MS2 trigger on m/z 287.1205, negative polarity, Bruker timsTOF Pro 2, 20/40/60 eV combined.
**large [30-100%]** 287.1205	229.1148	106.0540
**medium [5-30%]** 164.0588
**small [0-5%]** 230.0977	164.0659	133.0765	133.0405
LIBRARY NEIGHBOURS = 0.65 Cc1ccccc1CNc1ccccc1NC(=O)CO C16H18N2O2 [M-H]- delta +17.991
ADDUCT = [M-H]-
FORMULA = C16H17FN2O2
PRECURSOR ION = C16H16FN2O2-
GROUPS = amide; alcohol; aniline nitrogen; benzene ring; aryl fluoride
SMILES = CC(Nc1cccc(NC(=O)CO)c1)c1cccc(F)c1
